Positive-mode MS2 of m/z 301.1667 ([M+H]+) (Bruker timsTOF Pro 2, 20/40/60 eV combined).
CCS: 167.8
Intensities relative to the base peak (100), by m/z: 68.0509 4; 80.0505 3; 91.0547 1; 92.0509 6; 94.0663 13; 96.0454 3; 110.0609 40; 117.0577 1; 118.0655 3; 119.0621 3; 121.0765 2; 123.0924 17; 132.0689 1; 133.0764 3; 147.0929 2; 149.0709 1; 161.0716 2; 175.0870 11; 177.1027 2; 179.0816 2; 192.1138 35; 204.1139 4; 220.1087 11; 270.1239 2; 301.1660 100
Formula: C16H20N4O2
Smiles: Cc1noc(C)c1CNC1CC(=O)N(C)C1c1cccnc1
